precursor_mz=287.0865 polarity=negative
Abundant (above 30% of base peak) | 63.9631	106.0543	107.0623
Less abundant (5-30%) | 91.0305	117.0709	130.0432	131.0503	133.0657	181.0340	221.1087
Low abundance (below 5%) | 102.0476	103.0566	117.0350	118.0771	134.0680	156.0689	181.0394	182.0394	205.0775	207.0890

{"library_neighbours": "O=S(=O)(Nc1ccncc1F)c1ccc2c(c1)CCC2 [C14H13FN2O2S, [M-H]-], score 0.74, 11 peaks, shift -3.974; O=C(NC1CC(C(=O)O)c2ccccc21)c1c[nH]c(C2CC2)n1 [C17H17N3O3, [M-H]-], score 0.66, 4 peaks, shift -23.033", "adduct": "[M-H]-", "candidate_formulas": "C15H16N2O2S (+1.8 ppm), C10H16F4N2OS (+6.4 ppm), C12H20N2O2S2 (-9.9 ppm); 43 CHNOPSFCl formulas within 10 ppm", "formula": "C15H16N2O2S", "groups": "sulfonamide; benzene ring; pyridine", "smiles": "Cc1cnccc1NS(=O)(=O)c1ccc2c(c1)CCC2", "name": "N-(3-methylpyridin-4-yl)-2,3-dihydro-1H-indene-5-sulfonamide", "instrument": "Bruker timsTOF Pro 2", "collision_energy": "60 eV", "ccs": "169.8"}
